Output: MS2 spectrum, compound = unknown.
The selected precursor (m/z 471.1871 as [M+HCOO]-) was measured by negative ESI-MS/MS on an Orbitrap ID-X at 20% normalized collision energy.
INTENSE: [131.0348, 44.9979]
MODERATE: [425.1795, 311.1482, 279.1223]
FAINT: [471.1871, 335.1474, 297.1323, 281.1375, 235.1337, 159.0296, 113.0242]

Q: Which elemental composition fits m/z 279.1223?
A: C15H19O5-
Q: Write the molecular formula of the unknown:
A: C21H30O9
Q: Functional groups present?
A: ester, aldehyde, alcohol, methoxy
Q: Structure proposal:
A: CC12CC(OC(=O)C(=C)C(O)CO)C(C(=C)C(=O)OC)C(O)C1C(C=O)CCC2O
